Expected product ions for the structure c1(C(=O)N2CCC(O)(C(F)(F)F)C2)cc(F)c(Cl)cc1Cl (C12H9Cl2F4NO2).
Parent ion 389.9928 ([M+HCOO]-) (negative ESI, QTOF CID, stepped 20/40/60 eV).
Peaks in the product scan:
strong (>30%): 238.008 [C11H6ClFNO2-] 273.985 [C11H7Cl2FNO2-]
medium (5-30%): 110.025 [C5H4NO2-] 153.986 [C7H2ClFN-] 343.988 [C12H8Cl2F4NO2-]
weak (<5%): 162.952 [C6H2Cl2F-] 210.011 389.993
CCS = 171.6
